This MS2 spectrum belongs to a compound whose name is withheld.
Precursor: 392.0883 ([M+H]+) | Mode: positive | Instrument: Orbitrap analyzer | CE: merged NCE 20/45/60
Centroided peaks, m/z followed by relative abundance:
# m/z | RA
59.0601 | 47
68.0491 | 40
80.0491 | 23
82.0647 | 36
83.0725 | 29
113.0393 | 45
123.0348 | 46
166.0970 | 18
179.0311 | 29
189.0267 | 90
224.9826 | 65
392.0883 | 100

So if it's [M+H]+, the molecule itself is 392.0883 - 1.0073 = 391.0810 Da.
Got 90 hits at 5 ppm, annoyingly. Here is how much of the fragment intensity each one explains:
C11H15F2N9OS2 +0.3 ppm, 100%
C12H15ClFN7O5 +0.8 ppm, 100%
C15H16F3N3O4S -0.9 ppm, 100%
C17H14FN3O7 -1.4 ppm, 100%
Fragment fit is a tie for C15H16F3N3O4S and C17H14FN3O7. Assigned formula C15H16F3N3O4S (-0.9 ppm, RDBE 8).
Identify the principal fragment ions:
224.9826 C7H4F3O3S+, loss of C8H13N3O
166.0970 C8H12N3O+, loss of C7H5F3O3S
83.0725 C5H9N+, loss of C10H8F3N2O4S
82.0647 C5H8N+, loss of C10H9F3N2O4S
80.0491 C5H6N+, loss of C10H11F3N2O4S
68.0491 C4H6N+, loss of C11H11F3N2O4S
Fragment-to-structure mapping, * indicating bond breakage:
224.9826 *S(=O)(=O)c1ccc(OC(F)(F)F)cc1
166.0970 *N1CCCC(c2nc(C)no2)C1
83.0725 *C1CCCN(*)C1
82.0647 *C1CCCN(*)C1
In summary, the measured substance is S(=O)(=O)(c1ccc(OC(F)(F)F)cc1)N1CCCC(c2nc(C)no2)C1, of composition C15H16F3N3O4S.
